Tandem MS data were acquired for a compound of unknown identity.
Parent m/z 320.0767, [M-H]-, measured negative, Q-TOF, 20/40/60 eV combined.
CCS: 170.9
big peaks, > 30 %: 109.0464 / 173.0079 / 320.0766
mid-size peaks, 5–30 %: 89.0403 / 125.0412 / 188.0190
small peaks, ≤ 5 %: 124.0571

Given [M-H]-, one obtains M = 320.0767 + 1.0073 = 321.0840 Da.
Mass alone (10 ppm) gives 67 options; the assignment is C16H16FNO3S, error +1.5 ppm, RDBE 9.
The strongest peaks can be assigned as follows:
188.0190 C7H7FNO2S-, loss of C9H8O
173.0079 C7H6FO2S-, loss of C9H9NO
109.0464 C7H6F-, loss of C9H9NO3S
Final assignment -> 3-fluoro-N-(2-hydroxy-2,3-dihydro-1H-inden-1-yl)-5-methylbenzene-1-sulfonamide, C16H16FNO3S, Cc1cc(F)cc(S(=O)(=O)NC2c3ccccc3CC2O)c1
